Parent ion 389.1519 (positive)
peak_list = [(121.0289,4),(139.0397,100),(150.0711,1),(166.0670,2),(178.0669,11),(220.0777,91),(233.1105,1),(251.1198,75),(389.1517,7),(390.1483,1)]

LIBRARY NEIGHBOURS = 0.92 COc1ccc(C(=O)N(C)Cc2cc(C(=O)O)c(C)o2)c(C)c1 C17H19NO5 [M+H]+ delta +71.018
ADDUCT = [M+H]+
FORMULA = C20H21FN2O5
PRECURSOR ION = C20H22FN2O5+
FRAGMENTS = 251.1198 C13H16FN2O2+; 220.0777 C12H11FNO2+; 178.0669 C10H9FNO+
SMILES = c1cc2c(cc1F)CCC(=O)N2CCC(=O)N(C)Cc1cc(C(=O)O)c(C)o1
INSTRUMENT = Bruker timsTOF Pro 2
COLLISION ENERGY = 20 eV
CCS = 192.5
